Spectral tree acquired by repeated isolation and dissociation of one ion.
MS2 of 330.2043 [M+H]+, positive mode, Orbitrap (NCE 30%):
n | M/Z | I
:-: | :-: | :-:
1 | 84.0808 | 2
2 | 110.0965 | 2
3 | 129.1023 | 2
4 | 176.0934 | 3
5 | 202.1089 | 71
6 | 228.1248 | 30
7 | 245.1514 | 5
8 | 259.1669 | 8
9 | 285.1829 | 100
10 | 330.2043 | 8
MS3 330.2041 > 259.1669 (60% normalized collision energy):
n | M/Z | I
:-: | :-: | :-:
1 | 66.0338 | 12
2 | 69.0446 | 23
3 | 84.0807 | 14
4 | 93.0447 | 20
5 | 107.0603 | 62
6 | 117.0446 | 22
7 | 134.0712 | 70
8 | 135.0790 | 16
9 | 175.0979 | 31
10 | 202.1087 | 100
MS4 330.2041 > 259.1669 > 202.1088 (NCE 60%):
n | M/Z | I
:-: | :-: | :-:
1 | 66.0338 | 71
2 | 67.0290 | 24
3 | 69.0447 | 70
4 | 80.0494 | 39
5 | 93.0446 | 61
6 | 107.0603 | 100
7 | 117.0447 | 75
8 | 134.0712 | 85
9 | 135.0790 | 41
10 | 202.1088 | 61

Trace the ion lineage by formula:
C16H24N7O+ -(C3H5NO)-> C13H19N6+ -(C3H7N)-> C10H12N5+
1. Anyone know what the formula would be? C16H23N7O
2. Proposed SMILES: Cc1cc(-n2cccn2)nc(N2CCN(C(C)(C)C(N)=O)CC2)n1
